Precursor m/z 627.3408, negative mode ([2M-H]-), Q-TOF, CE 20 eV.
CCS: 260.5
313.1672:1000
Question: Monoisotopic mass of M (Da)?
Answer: 314.1743
Question: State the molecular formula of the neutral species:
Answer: C17H22N4O2
Question: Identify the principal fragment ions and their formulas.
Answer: 313.1672 C17H21N4O2-
